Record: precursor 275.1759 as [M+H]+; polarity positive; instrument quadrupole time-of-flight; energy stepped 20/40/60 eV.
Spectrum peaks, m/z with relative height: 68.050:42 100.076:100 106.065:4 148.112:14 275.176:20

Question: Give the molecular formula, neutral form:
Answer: C16H22N2O2
Question: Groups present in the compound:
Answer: amide, methoxy, secondary amine, benzene ring, pyrrolidine
Question: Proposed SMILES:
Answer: COC1CNC(C(=O)N2CC(C)(C)c3ccccc32)C1
